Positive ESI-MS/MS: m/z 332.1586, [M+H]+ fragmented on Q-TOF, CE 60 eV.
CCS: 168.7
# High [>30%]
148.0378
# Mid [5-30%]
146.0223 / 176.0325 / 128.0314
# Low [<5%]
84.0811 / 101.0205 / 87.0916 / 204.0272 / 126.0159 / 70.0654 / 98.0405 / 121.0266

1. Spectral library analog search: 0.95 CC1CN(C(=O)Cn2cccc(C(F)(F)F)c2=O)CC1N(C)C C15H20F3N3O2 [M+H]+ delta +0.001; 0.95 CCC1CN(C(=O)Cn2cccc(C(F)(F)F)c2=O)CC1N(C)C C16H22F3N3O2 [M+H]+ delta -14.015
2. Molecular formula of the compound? C15H20F3N3O2
3. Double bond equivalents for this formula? 6
4. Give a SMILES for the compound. CC1CN(C(=O)Cn2cc(C(F)(F)F)ccc2=O)CC1N(C)C
